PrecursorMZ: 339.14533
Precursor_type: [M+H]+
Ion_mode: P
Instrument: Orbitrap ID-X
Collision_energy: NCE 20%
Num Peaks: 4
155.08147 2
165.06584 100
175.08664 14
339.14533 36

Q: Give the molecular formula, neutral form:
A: C18H18N4O3
Q: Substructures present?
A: amide, pyridine, furan, pyrimidine
Q: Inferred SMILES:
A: Cc1ncn(CC(=O)NCc2cncc(-c3ccco3)c2)c(=O)c1C
